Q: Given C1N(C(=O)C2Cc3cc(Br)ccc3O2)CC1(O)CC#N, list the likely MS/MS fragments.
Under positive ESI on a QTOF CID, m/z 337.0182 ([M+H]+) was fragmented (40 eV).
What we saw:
Small, below 5% at m/z 147.045 [C9H7O2+] 95.061 [C5H7N2+] 90.047 [C7H6+] 82.029 [C4H4NO+].
Medium, 5-30% at m/z 196.961 [C8H6BrO+] 168.965 [C7H6Br+] 113.072 [C5H9N2O+].
Large, above 30% of base peak at m/z 118.042 [C8H6O+].
Collision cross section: 170.8
